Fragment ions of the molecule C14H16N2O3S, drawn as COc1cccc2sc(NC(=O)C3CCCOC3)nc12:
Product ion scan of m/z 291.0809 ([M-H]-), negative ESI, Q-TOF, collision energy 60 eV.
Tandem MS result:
190.992 ... 95 = C8H3N2O2S-
165.012 ... 5 = C7H5N2OS-
162.997 ... 100 = C7H3N2OS-
148.994 ... 7 = C7H3NOS-
147.986 ... 2 = C7H2NOS-
138.002 ... 10
135.986 ... 34
135.002 ... 26 = C6H3N2S-
121.000 ... 3 = C6H3NS-
108.975 ... 13
107.991 ... 9
Collision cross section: 170.7
